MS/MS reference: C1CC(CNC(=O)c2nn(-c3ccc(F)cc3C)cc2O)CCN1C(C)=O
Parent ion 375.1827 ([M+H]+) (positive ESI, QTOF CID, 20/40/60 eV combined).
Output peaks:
big peaks | 219.0570; 375.1830; 98.0964
mid-size peaks | 136.0562; 109.0448; 333.1717; 140.1074
small peaks | 135.0482; 193.0777; 164.0512
Ion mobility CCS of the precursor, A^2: 186.5
